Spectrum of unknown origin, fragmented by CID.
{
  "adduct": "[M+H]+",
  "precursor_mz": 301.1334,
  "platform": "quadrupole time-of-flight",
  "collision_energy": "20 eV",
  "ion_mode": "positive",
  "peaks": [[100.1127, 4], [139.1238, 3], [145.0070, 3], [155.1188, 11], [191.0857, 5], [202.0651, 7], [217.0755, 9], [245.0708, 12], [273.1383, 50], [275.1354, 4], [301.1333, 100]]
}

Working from [M+H]+: M = 301.1334 - 1.0073 = 300.1261 Da.
Taking C12H20N4O3S from the 37 candidates at 10 ppm (+1.7 ppm error, RDBE 5).
Key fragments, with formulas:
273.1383 C11H21N4O2S+, loss of carbon monoxide (CO)
245.0708 C8H13N4O3S+, loss of butene (C4H8)
217.0755 C7H13N4O2S+, loss of C5H8O
202.0651 C7H12N3O2S+, loss of C5H9NO
191.0857 C7H15N2O2S+, loss of C5H6N2O
155.1188 C8H15N2O+, loss of C4H6N2O2S
100.1127 C6H14N+, loss of C6H7N3O3S
Cleavage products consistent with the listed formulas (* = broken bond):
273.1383 *CN(CCN(*)CC(C)C)S(=O)(=O)c1ccnn1C
245.0708 *N1CCN(S(=O)(=O)c2ccnn2C)CC1=O
202.0651 *CCN(C*)S(=O)(=O)c1ccnn1C
155.1188 *N1CCN(CC(C)C)C(=O)C1
Compound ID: 4-[(1-methyl-1H-pyrazol-5-yl)sulfonyl]-1-(2-methylpropyl)piperazin-2-one; molecular formula C12H20N4O3S; SMILES CC(C)CN1CCN(S(=O)(=O)c2ccnn2C)CC1=O
